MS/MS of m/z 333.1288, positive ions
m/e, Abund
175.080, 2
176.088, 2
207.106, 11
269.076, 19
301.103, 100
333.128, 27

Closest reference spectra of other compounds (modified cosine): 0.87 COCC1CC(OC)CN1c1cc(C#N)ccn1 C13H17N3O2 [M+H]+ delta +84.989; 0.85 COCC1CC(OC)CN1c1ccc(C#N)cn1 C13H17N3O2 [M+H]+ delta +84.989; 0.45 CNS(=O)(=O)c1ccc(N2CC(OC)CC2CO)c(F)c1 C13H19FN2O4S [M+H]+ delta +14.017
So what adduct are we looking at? [M+H]+
Formula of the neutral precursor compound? C14H21FN2O4S
What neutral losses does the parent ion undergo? CH4O (methanol) to 301.103
Unsaturation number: 5
Structure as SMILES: CNS(=O)(=O)c1ccc(N2CC(OC)CC2COC)c(F)c1
Which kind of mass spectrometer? Bruker timsTOF Pro 2
Energy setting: 20 eV
Collision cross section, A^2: 174.8
